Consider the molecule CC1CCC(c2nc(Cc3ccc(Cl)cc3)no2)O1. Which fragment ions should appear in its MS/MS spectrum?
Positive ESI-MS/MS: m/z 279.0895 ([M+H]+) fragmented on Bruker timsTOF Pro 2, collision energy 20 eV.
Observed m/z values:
{"ms2": {"85.0652": 100, "125.0161": 36, "167.0376": 19, "279.0899": 10, "67.0545": 8, "132.0691": 4}}
Collision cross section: 160.0
